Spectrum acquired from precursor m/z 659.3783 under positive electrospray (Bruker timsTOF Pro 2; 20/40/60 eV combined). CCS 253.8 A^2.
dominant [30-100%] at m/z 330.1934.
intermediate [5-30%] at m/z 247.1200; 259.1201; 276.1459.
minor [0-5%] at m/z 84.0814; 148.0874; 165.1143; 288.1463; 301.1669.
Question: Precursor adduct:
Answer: [2M+H]+
Question: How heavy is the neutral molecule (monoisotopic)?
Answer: 329.1852
Question: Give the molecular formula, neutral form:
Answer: C17H23N5O2
Question: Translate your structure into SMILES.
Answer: O=C1CC(C(=O)N2CCN(c3ncccn3)CC2)CN1CC1CC1
Question: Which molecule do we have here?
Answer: 1-(cyclopropylmethyl)-4-[4-(pyrimidin-2-yl)piperazine-1-carbonyl]pyrrolidin-2-one
